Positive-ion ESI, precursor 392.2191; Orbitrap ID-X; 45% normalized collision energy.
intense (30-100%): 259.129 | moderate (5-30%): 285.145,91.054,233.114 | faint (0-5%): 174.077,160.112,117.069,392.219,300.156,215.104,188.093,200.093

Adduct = [M+H]+
Formula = C21H25N7O
Smiles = c1ccc(CN2CCN(c3nc(N4CCOCC4)c4nccnc4n3)CC2)cc1
Name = 2-(4-benzylpiperazin-1-yl)-4-(morpholin-4-yl)pteridine
